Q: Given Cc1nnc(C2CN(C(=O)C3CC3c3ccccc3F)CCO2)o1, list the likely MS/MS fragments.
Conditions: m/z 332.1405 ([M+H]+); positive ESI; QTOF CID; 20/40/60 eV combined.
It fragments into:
strong (30-100%) at m/z 115.0551	135.0614	145.0458	163.0564	170.0934	332.1415.
medium (5-30%) at m/z 86.0604	109.0456	125.0394	133.0458	141.0666	168.0777	173.0518	206.0978.
weak (0-5%) at m/z 85.0400	162.0479.
CCS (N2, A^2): 171.1
